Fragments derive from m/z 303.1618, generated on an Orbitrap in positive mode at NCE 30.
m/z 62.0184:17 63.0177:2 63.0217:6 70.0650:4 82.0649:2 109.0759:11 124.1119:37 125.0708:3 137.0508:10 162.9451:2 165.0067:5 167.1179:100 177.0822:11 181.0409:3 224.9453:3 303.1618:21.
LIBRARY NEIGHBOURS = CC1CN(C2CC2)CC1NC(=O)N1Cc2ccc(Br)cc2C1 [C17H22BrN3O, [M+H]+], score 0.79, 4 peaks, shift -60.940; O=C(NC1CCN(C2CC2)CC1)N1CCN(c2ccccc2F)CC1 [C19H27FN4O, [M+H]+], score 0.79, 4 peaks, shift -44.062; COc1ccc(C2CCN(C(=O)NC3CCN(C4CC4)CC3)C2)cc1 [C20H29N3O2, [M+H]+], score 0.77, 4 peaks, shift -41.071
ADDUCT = [M+H]+
NEUTRAL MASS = 302.1543
FORMULA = C16H19FN4O
PRECURSOR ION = C16H20FN4O+
FRAGMENTS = 167.1179 C9H15N2O+, 137.0508 C7H6FN2+, 124.1119 C8H14N+, 109.0759 C6H9N2+, 70.0650 C4H8N+
GROUPS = amide, tertiary amine, pyridine, pyrrolidine, imidazole, aryl fluoride
SMILES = CC1CN(C2CC2)CC1NC(=O)c1ncc2c(F)cccn12
